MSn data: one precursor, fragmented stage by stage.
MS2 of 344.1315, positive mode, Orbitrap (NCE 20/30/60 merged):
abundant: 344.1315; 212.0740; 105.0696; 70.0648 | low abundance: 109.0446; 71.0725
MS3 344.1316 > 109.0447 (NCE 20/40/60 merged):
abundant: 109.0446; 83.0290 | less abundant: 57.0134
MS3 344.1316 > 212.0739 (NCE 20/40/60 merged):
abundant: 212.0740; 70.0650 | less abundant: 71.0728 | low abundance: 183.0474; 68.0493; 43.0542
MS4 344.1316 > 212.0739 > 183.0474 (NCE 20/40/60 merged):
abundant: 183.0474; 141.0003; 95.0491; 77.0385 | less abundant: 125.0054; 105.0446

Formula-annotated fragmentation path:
C19H22NO3S+ -(C9H8O)-> C10H14NO2S+ -(CH3N)-> C9H11O2S+
adduct: [M+H]+
formula: C19H21NO3S
smiles: Cc1cccc(CC(=O)N2CCC(S(=O)(=O)c3ccccc3)C2)c1
